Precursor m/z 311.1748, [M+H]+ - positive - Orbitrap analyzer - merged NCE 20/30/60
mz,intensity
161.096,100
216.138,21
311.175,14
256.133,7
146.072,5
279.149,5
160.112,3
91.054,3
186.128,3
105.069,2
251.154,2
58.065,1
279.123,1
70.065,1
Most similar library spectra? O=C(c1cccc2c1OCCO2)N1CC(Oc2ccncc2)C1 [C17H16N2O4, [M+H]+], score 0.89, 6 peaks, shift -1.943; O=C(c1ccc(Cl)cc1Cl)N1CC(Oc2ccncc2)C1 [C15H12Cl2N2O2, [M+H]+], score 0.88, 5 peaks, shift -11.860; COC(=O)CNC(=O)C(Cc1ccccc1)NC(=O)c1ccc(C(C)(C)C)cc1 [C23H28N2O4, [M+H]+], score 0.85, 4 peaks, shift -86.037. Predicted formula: C19H22N2O2. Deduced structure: CC(C)(C)c1ccc(C(=O)N2CC(Oc3ccncc3)C2)cc1. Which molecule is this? 4-{[1-(4-tert-butylbenzoyl)azetidin-3-yl]oxy}pyridine.
